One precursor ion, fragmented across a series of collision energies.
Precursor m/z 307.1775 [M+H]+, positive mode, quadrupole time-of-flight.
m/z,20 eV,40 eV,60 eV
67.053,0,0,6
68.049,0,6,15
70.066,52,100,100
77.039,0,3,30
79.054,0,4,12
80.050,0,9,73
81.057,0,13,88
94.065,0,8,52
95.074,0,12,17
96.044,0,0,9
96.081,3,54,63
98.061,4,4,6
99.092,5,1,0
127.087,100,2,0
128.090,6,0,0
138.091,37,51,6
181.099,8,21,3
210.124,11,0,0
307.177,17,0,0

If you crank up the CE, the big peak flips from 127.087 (C6H11N2O+) to 70.066 (C4H8N+).
fragments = 210.124 C10H16N3O2+, 181.099 C9H13N2O2+, 138.091 C8H12NO+, 127.087 C6H11N2O+, 96.081 C6H10N+, 95.074 C6H9N+, 94.065 C6H8N+, 81.057 C5H7N+
formula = C15H22N4O3
smiles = C1(N2CN(C(=O)NC(CC)c3c(C)noc3C)CC2=O)CC1
